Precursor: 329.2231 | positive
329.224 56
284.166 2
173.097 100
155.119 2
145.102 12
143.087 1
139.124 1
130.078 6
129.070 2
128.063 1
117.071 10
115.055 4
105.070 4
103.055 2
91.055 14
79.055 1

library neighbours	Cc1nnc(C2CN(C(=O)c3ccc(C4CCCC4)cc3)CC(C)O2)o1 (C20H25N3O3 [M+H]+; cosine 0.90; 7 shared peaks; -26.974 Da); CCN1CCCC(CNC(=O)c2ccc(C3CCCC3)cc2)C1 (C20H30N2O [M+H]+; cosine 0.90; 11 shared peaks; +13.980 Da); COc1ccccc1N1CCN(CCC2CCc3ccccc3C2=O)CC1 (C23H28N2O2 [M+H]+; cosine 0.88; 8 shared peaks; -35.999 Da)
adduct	[M+H]+
candidate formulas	C20H28N2O2 (+2.3 ppm), C19H33ClO2 (-3.3 ppm), C10H26F2N8O2 (+3.5 ppm), C13H25FN8O (+7.0 ppm), C15H26F2N6 (-8.8 ppm); 20 CHNOPSFCl formulas within 10 ppm
formula	C20H28N2O2
fragments	173.097 C12H13O+, 145.102 C11H13+, 130.078 C10H10+, 117.071 C9H9+, 91.055 C7H7+
diagnostic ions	91.055 = benzyl/tropylium
smiles	CN(C)C(=O)C1CCN(C(=O)c2cccc(C3CCCC3)c2)CC1
instrument	Bruker timsTOF Pro 2
collision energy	20/40/60 eV combined
ccs	186.2
